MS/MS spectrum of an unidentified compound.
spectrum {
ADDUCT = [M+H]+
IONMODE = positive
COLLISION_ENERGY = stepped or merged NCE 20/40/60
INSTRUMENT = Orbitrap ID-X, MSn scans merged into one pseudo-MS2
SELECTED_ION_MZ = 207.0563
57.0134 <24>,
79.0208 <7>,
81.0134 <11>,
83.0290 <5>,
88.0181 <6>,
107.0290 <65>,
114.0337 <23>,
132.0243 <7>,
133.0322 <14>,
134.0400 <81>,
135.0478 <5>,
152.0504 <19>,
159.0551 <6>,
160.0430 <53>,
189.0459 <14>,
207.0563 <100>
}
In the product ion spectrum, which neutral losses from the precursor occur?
H2O (water) to 189.0459
MolecularFormula:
C10H7FN2O2
Candidate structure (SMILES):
O=C(O)c1ccn(-c2cccc(F)c2)n1
